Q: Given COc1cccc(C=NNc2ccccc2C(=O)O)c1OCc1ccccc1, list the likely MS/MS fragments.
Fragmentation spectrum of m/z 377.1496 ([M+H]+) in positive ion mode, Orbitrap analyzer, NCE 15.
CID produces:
227.106	999
377.150	947
91.054	934
359.139	772
138.055	554
197.107	401
286.095	399
228.102	381
